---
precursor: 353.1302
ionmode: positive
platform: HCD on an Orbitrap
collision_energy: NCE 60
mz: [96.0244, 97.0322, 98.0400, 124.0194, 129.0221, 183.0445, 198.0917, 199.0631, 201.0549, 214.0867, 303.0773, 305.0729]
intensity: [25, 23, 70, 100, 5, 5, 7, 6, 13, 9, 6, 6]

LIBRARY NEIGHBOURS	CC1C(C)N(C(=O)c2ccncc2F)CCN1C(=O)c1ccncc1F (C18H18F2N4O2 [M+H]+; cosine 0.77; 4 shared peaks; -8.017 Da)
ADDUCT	[M+H]+
NEUTRAL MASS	352.1223
FORMULA	C20H17FN2O3
SMILES	COc1ccc(OC)c(-c2ccc(NC(=O)c3ccncc3F)cc2)c1
NAME	Synta66
